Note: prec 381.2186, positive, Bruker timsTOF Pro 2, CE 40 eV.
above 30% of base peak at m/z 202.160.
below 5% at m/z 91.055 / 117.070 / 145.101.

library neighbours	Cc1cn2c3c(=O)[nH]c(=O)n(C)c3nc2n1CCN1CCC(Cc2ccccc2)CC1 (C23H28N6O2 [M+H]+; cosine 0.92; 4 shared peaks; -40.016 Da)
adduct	[M+H]+
neutral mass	380.2100
candidate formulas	C17H34Cl2N4O (+0.9 ppm), C13H29FN8O2S (-1.3 ppm), C23H28N2O3 (+3.5 ppm), C13H26F2N8O3 (+4.6 ppm), C11H28F4N8S (+5.1 ppm); 52 CHNOPSFCl formulas within 10 ppm
formula	C23H28N2O3
fragments	202.160 C14H20N+, 145.101 C11H13+, 117.070 C9H9+
smiles	CC1CN(C(C)C(=O)NCc2ccc(C(=O)O)cc2)CCC1c1ccccc1
name	4-{[2-(3-methyl-4-phenylpiperidin-1-yl)propanamido]methyl}benzoic acid
